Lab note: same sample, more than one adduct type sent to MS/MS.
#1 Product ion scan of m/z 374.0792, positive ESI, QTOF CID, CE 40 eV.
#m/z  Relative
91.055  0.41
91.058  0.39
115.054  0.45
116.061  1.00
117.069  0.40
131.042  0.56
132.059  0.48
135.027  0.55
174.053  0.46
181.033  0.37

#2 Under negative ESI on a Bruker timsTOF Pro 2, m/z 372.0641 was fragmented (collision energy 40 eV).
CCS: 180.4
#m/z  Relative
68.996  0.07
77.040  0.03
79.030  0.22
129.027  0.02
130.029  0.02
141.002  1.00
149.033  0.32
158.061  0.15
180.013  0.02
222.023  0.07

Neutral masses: 373.0719 from 374.0792 as [M+H]+, 373.0714 from 372.0641 as [M-H]-.
{"formula": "C15H14F3N3O3S", "fragments": "from the [M+H]+ precursor, 135.027 C8H7S+; 131.042 C5H5F2N2+; 117.069 C9H9+; 115.054 C9H7+", "smiles": "Cn1nc(C(F)(F)F)cc1C(=O)NC1CCS(=O)(=O)c2ccccc21"}
